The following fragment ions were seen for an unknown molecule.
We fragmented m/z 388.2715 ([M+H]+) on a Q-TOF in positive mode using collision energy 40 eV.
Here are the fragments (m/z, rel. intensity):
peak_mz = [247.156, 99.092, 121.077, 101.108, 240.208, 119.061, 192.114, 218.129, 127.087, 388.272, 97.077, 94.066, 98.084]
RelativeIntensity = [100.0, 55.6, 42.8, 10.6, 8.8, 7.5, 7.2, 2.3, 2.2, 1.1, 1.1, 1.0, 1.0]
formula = C21H33N5O2
smiles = CN(C(=O)CN1CCN(C(=O)C2CCc3cn[nH]c3C2)CC1)C1CCCCC1
